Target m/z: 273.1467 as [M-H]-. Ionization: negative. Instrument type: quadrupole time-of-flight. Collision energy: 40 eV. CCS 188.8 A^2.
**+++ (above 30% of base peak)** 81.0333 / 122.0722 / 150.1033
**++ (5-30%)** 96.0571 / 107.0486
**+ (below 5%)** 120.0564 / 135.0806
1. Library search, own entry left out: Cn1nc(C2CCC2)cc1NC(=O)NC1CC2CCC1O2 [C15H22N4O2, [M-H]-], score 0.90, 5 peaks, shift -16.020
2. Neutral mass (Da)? 274.1542
3. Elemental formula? C13H18N6O
4. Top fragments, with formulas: 150.1033 C8H12N3-, 122.0722 C6H8N3-, 96.0571 C4H6N3-
5. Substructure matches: urea, pyrazole
6. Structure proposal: Cn1ccc(NC(=O)Nc2cc(C3CCC3)nn2C)n1
